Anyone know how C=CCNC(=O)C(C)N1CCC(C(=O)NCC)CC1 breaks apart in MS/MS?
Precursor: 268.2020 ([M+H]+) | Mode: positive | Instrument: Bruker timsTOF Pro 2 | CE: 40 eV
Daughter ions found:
intense (30-100%): 110.0968; 138.0919; 140.1074; 183.1500. faint (0-5%): 81.0701; 82.0648; 109.0889; 120.0814; 126.0919.
